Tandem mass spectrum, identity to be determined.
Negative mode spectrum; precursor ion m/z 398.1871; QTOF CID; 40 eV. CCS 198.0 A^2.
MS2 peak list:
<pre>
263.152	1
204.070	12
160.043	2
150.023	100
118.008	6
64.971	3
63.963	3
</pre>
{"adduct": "[M-H]-", "neutral_mass": "399.1940", "fragments": "204.070 C8H14NO3S-; 150.023 C4H8NO3S-; 64.971 HO2S-", "formula": "C17H29N5O4S", "name": "N-(1-tert-butyl-1H-pyrazol-4-yl)-3-(morpholine-4-sulfonyl)piperidine-1-carboxamide", "smiles": "CC(C)(C)n1cc(NC(=O)N2CCCC(S(=O)(=O)N3CCOCC3)C2)cn1"}
